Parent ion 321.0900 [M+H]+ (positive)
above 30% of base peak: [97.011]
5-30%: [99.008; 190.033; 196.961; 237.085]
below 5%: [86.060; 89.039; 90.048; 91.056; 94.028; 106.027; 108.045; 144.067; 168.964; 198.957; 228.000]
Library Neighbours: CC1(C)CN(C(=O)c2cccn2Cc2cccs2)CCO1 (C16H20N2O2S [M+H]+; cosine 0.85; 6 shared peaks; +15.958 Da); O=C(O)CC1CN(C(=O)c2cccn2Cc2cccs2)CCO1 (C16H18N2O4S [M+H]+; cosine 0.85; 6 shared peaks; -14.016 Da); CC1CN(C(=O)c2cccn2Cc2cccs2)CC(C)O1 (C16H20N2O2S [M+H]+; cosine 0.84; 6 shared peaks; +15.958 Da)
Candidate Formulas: C15H16N2O4S (-1.1 ppm), C8H22ClN4O3PS (-3.6 ppm), C11H17F4O4P (+8.3 ppm); 80 CHNOPSFCl formulas within 10 ppm
Formula: C15H16N2O4S
Groups: carboxylic acid, amide, morpholine, thiophene
Name: 4-{1-[(thiophen-2-yl)methyl]-1H-pyrrole-2-carbonyl}morpholine-2-carboxylic acid
Smiles: O=C(O)C1CN(C(=O)c2cccn2Cc2cccs2)CCO1
Instrument: Bruker timsTOF Pro 2
Collision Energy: stepped 20/40/60 eV
Ccs: 161.1
